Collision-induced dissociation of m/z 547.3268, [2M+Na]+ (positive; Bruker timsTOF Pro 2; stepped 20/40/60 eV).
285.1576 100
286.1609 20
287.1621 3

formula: C15H22N2O2
